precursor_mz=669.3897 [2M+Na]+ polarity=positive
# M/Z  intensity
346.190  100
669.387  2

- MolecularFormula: C20H25N3O
- Which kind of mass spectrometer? Bruker timsTOF Pro 2
- Collision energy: 20 eV
- CCS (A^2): 260.9
